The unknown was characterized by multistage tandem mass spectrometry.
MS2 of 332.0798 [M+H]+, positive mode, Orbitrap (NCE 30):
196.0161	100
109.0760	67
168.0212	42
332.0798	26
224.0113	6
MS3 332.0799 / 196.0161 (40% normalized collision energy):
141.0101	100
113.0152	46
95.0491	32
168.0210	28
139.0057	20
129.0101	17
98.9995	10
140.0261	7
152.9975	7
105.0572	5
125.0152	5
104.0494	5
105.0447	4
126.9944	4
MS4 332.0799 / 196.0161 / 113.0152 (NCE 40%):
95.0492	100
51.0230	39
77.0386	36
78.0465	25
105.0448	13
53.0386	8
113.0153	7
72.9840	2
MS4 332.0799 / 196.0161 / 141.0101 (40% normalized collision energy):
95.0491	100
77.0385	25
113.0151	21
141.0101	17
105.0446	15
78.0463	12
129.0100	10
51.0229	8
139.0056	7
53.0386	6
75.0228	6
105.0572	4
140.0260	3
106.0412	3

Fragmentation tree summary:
C16H15ClN3O3+, minus C7H8N2O gives C9H7ClNO2+, minus C3HNO2 gives C6H6Cl+
C16H15ClN3O3+, minus C7H8N2O gives C9H7ClNO2+, minus C2HNO gives C7H6ClO+
FORMULA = C16H14ClN3O3
SMILES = c1cncc(NC(=O)CN2C(=O)COc3ccc(Cl)cc32)c1C
